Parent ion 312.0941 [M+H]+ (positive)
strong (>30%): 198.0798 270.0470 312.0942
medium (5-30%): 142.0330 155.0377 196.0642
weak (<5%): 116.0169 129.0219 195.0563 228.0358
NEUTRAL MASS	311.0859
CANDIDATE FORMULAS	C7H17F4N5S2 (+2.2 ppm), C14H18ClN3OS (+2.9 ppm), C6H17Cl2F2N7O (+9.2 ppm); 54 CHNOPSFCl formulas within 10 ppm
FORMULA	C14H18ClN3OS
PRECURSOR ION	C14H19ClN3OS+
FRAGMENTS	270.0470 C11H13ClN3OS+, 198.0798 C9H13ClN3+, 196.0642 C9H11ClN3+, 155.0377 C7H8ClN2+, 142.0330 C6H8NOS+
SMILES	C=CCSCC(=O)N1CCN(c2ncccc2Cl)CC1
NAME	1-[4-(3-chloropyridin-2-yl)piperazin-1-yl]-2-(prop-2-en-1-ylsulfanyl)ethan-1-one
INSTRUMENT	Bruker timsTOF Pro 2
COLLISION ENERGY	20 eV
CCS	163.6
